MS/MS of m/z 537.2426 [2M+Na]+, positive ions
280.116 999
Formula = C12H19NO5
Instrument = Bruker timsTOF Pro 2
Collision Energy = stepped 20/40/60 eV
Ccs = 214.6
